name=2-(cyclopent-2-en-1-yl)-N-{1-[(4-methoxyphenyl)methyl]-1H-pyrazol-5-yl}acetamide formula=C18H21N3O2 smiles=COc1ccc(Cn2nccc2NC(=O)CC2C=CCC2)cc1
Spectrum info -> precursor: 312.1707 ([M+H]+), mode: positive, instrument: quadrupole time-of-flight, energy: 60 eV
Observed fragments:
m/z 77.039 I 155; m/z 78.047 I 169; m/z 91.055 I 190; m/z 106.042 I 46; m/z 121.065 I 999
